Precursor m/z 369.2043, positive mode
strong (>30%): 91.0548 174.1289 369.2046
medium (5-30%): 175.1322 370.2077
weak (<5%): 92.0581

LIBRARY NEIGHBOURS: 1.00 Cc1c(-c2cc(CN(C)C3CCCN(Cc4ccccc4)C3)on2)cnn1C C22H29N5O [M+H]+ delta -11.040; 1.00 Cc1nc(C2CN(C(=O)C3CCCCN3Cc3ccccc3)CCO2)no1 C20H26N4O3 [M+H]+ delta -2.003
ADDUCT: [M+H]+
FORMULA: C19H24N6O2
FRAGMENTS: 174.1289 C12H16N+; 91.0548 C7H7+
GROUPS: amide; tertiary amine; benzene ring; piperidine
SMILES: C1(C(=O)N2CC(n3cc(C(N)=O)nn3)C2)CCCCN1Cc1ccccc1
INSTRUMENT: Bruker timsTOF Pro 2
COLLISION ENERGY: 20/40/60 eV combined
CCS: 192.4
